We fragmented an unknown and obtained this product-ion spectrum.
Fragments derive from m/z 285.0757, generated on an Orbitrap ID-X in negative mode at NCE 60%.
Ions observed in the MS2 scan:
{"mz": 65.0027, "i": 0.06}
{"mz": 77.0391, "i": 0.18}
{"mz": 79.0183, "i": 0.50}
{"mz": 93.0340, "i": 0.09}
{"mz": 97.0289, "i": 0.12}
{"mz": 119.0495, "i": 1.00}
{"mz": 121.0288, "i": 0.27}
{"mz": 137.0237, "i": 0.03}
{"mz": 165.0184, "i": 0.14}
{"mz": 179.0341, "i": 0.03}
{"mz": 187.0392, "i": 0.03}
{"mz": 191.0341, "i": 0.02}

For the [M-H]- case the neutral comes to 285.0757 + 1.0073 = 286.0830 Da.
Even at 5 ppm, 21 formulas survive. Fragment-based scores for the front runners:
C10H15N4O4P -0.4 ppm, 100%
C11H15ClN4O3 -1.0 ppm, 93%
C9H11FN6O4 +1.4 ppm, 100%
C14H16F2O2S -3.3 ppm, 100%
C16H14O5 -4.0 ppm, 100%
Tie-break: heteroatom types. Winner C16H14O5 (-4.0 ppm, RDBE 10); runner-up C10H15N4O4P needs more element kinds.
Reading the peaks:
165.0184 C8H5O4-, loss of C8H8O
121.0288 C7H5O2-, loss of C9H8O3
119.0495 C8H7O-, loss of C8H6O4
79.0183 C5H3O-, loss of C11H10O4
77.0391 C6H5-, loss of C10H8O5
Here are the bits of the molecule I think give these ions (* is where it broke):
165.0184 *Oc1cc(O)c(C)c(O)c1C(*)=O
119.0495 *CC(*)c1ccc(O)cc1
77.0391 *c1ccc(*)cc1
NP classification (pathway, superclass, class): Shikimates and Phenylpropanoids > Flavonoids
The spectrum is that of Poriol, C16H14O5, SMILES Cc1c(O)cc2c(c1O)C(=O)CC(c1ccc(O)cc1)O2.
No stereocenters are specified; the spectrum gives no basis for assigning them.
